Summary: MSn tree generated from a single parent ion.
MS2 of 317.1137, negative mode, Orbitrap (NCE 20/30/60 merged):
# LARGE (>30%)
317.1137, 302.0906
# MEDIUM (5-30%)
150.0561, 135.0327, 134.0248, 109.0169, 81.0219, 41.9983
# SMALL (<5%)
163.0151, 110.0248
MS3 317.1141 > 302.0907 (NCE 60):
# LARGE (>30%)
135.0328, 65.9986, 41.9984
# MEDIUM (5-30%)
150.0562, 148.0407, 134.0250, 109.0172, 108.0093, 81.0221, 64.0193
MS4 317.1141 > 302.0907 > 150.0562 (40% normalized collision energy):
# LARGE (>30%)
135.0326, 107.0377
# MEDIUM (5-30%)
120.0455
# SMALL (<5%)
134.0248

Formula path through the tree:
C16H17N2O5- -(CH3)-> C15H14N2O5- -(C7H6NO3)-> C8H8NO2-
- What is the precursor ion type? [M-H]-
- What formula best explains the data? C16H18N2O5
- Annotation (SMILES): COc1ccc(CNC(=O)c2cc(=O)c(OC)c[nH]2)cc1OC
